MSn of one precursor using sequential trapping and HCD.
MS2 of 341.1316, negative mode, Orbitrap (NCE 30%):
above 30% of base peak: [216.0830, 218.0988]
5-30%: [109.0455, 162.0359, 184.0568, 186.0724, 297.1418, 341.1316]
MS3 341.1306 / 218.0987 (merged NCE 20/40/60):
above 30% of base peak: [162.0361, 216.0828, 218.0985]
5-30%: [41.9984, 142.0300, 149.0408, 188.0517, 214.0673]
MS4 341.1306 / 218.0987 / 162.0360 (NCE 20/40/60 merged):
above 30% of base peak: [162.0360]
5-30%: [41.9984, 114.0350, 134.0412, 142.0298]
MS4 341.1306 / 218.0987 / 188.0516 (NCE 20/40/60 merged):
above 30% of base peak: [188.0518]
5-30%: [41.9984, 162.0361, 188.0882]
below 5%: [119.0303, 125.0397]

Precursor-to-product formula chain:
C19H18FN2O3-, minus C6H5NO2 gives C13H13FNO-, minus C4H8 gives C9H5FNO-
C19H18FN2O3-, minus C6H5NO2 gives C13H13FNO-, minus C2H6 gives C11H7FNO-
Adduct	[M-H]-
Formula	C19H19FN2O3
Smiles	O=C(O)c1cccc(C(=O)N2CCCCC2Cc2ccc(F)cc2)n1
